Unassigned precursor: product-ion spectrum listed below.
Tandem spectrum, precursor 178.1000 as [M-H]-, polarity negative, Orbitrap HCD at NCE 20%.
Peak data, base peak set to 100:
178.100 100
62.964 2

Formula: C7H18NO2P
Class: Organophosphorus compounds
Smiles: CCCCP(=O)(O)CCCN
